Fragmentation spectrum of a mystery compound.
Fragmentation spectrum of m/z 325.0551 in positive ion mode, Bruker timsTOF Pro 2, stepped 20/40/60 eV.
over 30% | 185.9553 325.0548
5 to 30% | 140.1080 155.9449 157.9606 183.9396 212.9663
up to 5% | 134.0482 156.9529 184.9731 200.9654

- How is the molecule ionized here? [M+H]+
- What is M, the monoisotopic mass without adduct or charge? 324.0473
- Molecular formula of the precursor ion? C14H18BrN2O2+
- Top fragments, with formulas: 212.9663 C7H6BrN2O+, 185.9553 C6H5BrNO+, 140.1080 C8H14NO+
- Give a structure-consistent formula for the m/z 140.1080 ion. C8H14NO+
- Going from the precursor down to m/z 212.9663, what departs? C7H12O
- Based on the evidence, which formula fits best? C14H17BrN2O2
- RDBE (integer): 7
- Substructures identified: amide, alcohol, pyridine, pyrrolidine, aryl bromide
- Molecular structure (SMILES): O=C(c1cncc(Br)c1)N1CCC(O)C12CCCC2
